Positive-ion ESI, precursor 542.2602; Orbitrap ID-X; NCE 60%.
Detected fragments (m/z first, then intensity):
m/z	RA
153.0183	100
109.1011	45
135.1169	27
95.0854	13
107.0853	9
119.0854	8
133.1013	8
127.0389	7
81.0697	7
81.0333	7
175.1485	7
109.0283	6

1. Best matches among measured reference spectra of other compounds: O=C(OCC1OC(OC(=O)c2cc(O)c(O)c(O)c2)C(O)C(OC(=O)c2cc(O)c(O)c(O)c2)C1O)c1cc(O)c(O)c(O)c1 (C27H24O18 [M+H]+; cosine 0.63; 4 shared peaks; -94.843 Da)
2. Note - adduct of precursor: [M+NH4]+
3. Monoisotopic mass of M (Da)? 524.2258
4. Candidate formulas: C22H32F4N4O6 (+1.1 ppm), C26H36O11 (+1.2 ppm), C18H34FN8O7P (-1.6 ppm), C34H34FO2P (-3.2 ppm), C16H38Cl2N8O7 (+4.4 ppm); 182 CHNOPSFCl formulas within 5 ppm
5. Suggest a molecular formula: C26H36O11
6. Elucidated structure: Oc1c(O)cc(C(=O)OCC2OC(OC(C)CCC3C(C)=CC(=O)CC3(C)C)C(O)C(O)C2O)cc1O
